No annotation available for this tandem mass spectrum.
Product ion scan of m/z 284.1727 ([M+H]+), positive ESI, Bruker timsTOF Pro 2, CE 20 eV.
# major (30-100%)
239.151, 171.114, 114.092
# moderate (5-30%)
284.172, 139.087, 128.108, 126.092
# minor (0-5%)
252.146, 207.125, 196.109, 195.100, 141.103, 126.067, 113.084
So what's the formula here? C12H21N5O3. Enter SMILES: COCC1(C(N)=O)CCCN1Cc1nc(N(C)C)no1.
